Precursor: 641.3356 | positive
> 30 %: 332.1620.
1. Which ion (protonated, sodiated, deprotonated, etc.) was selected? [2M+Na]+
2. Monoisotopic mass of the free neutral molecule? 309.1729
3. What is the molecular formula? C20H23NO2
4. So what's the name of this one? 2-methoxy-2-phenyl-N-[(1-phenylcyclobutyl)methyl]acetamide
5. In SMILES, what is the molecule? COC(C(=O)NCC1(c2ccccc2)CCC1)c1ccccc1
6. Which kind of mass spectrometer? Bruker timsTOF Pro 2
7. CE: 60 eV
8. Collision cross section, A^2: 252.5
